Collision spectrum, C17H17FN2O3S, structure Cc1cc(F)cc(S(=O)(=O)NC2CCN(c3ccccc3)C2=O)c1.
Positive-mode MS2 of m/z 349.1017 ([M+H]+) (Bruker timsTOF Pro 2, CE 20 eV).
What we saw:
106.066	11	C7H8N+
146.048	2
157.012	25	C7H6FOS+
160.076	5	C10H10NO+
173.008	2	C7H6FO2S+
174.079	38
176.095	2	C10H12N2O+
278.065	15
331.092	6	C17H16FN2O2S+
349.102	100	C17H18FN2O3S+
Collision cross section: 181.7
